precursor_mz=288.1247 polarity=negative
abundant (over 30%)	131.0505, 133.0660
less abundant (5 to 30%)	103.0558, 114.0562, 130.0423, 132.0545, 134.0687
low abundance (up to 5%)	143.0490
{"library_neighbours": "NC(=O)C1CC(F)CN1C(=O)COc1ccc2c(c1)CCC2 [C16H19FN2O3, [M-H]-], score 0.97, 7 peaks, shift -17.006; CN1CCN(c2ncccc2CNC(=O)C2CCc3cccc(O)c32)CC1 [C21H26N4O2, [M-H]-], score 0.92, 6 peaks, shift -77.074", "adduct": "[M-H]-", "formula": "C16H19NO4", "fragments": "133.0660 C9H9O-, 131.0505 C9H7O-, 130.0423 C9H6O-", "smiles": "O=C(O)C1CCCN1C(=O)COc1ccc2c(c1)CCC2", "instrument": "Bruker timsTOF Pro 2", "collision_energy": "60 eV", "ccs": "174.7"}
